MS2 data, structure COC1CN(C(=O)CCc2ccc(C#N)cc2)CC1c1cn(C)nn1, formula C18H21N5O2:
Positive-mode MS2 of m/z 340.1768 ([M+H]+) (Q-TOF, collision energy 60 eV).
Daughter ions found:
108.069 | 100 "C6H8N2+"; 107.061 | 78 "C6H7N2+"; 103.055 | 76 "C8H7+"; 130.066 | 62 "C9H8N+"; 80.050 | 45 "C5H6N+"; 94.066 | 43 "C6H8N+"; 82.066 | 24 "C5H8N+"; 111.069 | 20; 116.050 | 19 "C8H6N+"; 79.042 | 16 "C5H5N+"; 77.039 | 16 "C6H5+"; 104.054 | 14; 98.061 | 10 "C5H8NO+"; 84.056 | 9 "C3H6N3+"; 81.058 | 9 "C5H7N+"; 96.081 | 8 "C6H10N+"; 92.051 | 7 "C6H6N+"; 126.092 | 6 "C7H12NO+"; 96.045 | 6 "C5H6NO+"; 93.057 | 5 "C6H7N+"
CCS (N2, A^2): 169.6
